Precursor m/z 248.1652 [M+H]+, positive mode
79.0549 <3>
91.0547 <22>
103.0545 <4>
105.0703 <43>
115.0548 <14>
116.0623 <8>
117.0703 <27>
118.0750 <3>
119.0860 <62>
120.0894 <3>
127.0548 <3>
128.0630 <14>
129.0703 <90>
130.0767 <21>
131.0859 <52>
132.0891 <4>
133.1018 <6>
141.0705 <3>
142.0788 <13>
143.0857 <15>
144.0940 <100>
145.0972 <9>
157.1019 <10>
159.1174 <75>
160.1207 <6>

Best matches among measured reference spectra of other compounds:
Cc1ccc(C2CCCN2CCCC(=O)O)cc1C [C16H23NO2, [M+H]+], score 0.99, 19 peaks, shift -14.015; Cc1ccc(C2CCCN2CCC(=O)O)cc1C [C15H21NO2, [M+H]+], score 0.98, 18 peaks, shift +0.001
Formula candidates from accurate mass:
C15H21NO2 (+2.8 ppm), C10H22ClN5 (+6.3 ppm), C8H18FN7O (+9.1 ppm); 5 CHNOPSFCl formulas within 10 ppm
Suggest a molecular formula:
C15H21NO2
Formula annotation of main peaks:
159.1174 C12H15+, 144.0940 C11H12+, 131.0859 C10H11+, 129.0703 C10H9+, 119.0860 C9H11+, 117.0703 C9H9+, 105.0703 C8H9+, 91.0547 C7H7+
Structure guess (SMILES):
Cc1cccc(C2CCCN2CCC(=O)O)c1C
Which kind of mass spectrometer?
Bruker timsTOF Pro 2
Collision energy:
40 eV
Collision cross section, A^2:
157.3
